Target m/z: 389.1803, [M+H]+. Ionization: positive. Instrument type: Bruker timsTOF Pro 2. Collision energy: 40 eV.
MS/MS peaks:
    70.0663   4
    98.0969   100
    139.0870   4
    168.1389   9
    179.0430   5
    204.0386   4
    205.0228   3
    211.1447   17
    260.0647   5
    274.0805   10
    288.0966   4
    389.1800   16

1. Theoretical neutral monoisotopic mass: 388.1722
2. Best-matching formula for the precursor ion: C17H24F3N4O3+
3. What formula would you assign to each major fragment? 274.0805 C11H11F3N3O2+; 260.0647 C10H9F3N3O2+; 179.0430 C6H6F3N2O+; 168.1389 C10H18NO+; 98.0969 C6H12N+
4. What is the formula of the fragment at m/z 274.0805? C11H11F3N3O2+
5. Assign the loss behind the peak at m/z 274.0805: C6H13NO
6. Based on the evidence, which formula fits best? C17H23F3N4O3
7. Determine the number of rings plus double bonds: 7
8. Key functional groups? amide, tertiary amine, piperidine, trifluoromethyl
9. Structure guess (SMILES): O=C(NC1CCN(CC2CCOC2)CC1)c1ccc(OCC(F)(F)F)nn1
